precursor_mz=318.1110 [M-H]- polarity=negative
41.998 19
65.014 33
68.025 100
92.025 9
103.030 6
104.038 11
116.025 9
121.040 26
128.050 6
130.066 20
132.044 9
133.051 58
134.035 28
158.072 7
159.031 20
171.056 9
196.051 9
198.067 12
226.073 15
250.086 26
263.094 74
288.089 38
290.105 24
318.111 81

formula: C16H13N7O
smiles: O=C(Nc1ccnc2ccnn12)c1ccc(Cn2cncn2)cc1
instrument: Orbitrap ID-X
collision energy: NCE 45
